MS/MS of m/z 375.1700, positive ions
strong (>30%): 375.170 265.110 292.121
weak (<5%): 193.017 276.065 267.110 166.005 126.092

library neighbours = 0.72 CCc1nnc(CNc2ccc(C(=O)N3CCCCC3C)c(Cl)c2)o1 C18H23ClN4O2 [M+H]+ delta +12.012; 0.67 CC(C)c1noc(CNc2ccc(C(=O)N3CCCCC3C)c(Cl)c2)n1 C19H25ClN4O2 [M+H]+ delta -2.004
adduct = [M+H]+
candidate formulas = C18H23ClN6O (+1.4 ppm), C14H30O9S (+4.5 ppm), C13H23ClF4N6 (+4.9 ppm), C22H27ClO3 (-5.7 ppm), C15H33Cl2N2O2P (-7.9 ppm); 91 CHNOPSFCl formulas within 10 ppm
formula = C18H23ClN6O
precursor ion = C18H24ClN6O+
fragments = 265.110 C14H18ClN2O+
smiles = CC1CCCCN1C(=O)c1ccc(NCc2nnnn2C2CC2)cc1Cl
instrument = Bruker timsTOF Pro 2
collision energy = 20 eV
ccs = 194.6
